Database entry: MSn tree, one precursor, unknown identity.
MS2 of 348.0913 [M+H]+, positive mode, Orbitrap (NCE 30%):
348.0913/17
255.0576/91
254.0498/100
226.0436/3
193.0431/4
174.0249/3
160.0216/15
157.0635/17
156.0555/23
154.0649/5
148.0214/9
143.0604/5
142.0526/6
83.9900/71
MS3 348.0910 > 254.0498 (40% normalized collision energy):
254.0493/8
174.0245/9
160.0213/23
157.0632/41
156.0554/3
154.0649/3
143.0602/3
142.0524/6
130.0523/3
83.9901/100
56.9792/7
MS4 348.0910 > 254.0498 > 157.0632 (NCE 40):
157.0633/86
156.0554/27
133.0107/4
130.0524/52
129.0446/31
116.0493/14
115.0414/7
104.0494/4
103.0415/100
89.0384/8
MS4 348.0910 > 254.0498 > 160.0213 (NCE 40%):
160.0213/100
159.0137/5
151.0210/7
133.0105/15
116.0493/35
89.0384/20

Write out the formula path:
C18H14N5OS+ -(C6H6O)-> C12H8N5S+
FORMULA: C18H13N5OS
SMILES: c1ccc(OCc2nnc3sc(-c4cc5ccccc5[nH]4)nn23)cc1
